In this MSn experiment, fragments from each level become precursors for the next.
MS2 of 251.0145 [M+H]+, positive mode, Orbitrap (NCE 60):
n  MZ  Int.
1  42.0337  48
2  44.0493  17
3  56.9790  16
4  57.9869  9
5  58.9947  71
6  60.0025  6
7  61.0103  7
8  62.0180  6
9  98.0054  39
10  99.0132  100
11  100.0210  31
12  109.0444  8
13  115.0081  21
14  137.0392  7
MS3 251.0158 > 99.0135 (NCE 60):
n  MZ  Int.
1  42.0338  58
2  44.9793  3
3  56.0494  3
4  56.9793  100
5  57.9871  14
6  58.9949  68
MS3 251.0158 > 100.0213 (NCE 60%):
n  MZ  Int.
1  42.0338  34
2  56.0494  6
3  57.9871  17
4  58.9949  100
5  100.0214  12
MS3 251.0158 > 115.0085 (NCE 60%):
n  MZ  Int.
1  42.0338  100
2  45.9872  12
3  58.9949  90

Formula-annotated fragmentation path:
C7H11N2O4S2+ -(C3H6NO4S)-> C4H5NS+
C7H11N2O4S2+ -(C3H5NO4S)-> C4H6NS+
formula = C7H10N2O4S2
smiles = O=S(=O)(c1cnc(C)s1)N(C)CC(=O)O
